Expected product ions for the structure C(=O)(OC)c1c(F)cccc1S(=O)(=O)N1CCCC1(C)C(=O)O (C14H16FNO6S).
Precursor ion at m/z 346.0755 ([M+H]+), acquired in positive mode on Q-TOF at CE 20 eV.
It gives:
94.0654|37 = C6H8N+, 95.0493|117 = C6H7O+, 216.9975|1000 = C8H6FO4S+, 218.9942|60, 268.0436|48 = C12H11FNO3S+, 296.0397|396 = C13H11FNO4S+, 300.0707|103 = C13H15FNO4S+, 314.0497|39 = C13H13FNO5S+
Collision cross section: 164.4
